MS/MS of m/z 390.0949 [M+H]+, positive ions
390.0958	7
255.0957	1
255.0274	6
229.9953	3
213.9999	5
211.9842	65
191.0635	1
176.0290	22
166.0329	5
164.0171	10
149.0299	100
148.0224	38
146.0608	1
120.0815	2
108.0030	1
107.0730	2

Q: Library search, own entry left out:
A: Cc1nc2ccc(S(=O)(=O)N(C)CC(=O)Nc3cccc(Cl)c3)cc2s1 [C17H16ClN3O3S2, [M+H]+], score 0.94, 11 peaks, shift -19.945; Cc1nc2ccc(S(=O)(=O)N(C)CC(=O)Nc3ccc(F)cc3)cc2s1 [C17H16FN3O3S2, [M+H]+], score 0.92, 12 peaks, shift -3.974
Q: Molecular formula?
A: C18H19N3O3S2
Q: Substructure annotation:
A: amide, sulfonamide, benzene ring, thiazole
Q: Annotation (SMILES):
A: Cc1ccc(NC(=O)CN(C)S(=O)(=O)c2ccc3nc(C)sc3c2)cc1
Q: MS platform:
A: Bruker timsTOF Pro 2
Q: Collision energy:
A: 40 eV
Q: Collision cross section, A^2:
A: 188.1
